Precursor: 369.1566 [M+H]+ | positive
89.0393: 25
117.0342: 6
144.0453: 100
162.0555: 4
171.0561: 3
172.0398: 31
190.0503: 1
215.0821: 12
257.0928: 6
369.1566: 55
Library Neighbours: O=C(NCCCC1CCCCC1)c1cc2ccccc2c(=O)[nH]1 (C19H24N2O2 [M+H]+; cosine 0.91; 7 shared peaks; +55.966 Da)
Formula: C19H20N4O4
Precursor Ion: C19H21N4O4+
Rdbe: 12
Smiles: CC(C)c1nnc(C2CN(C(=O)c3cc4ccccc4c(=O)[nH]3)CCO2)o1
Name: 3-{2-[5-(propan-2-yl)-1,3,4-oxadiazol-2-yl]morpholine-4-carbonyl}-1,2-dihydroisoquinolin-1-one
Instrument: Bruker timsTOF Pro 2
Collision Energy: stepped 20/40/60 eV
Ccs: 185.0
